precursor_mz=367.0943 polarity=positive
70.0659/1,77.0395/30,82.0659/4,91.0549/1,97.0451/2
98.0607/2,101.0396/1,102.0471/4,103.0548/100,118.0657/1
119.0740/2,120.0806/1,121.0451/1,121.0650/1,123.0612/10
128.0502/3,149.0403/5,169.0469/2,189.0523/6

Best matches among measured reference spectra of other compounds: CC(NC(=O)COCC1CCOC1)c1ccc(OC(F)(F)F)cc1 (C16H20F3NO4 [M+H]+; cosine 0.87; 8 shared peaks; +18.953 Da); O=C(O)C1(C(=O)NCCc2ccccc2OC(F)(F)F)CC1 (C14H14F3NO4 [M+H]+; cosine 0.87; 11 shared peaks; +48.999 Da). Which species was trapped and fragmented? [M+H]+. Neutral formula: C14H17F3N2O4S. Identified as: 2-methyl-1,1-dioxo-N-{2-[2-(trifluoromethoxy)phenyl]ethyl}-1lambda6,2-thiazolidine-5-carboxamide. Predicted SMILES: FC(F)(F)Oc1ccccc1CCNC(=O)C1CCN(C)S1(=O)=O. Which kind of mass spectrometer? Bruker timsTOF Pro 2. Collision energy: 60 eV. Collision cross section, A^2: 173.8.
